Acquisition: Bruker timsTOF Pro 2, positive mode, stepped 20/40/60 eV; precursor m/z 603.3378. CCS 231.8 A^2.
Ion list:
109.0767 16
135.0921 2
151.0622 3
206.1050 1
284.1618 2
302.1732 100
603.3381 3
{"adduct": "[2M+H]+", "formula": "C14H19N7O", "name": "1-methyl-5-{4H,5H,6H,7H-[1,2,4]triazolo[1,5-a]pyrimidine-2-carbonyl}-1H,4H,5H,6H,7H,8H-pyrazolo[4,3-c]azepine", "smiles": "Cn1ncc2c1CCCN(C(=O)c1nc3n(n1)CCCN3)C2"}
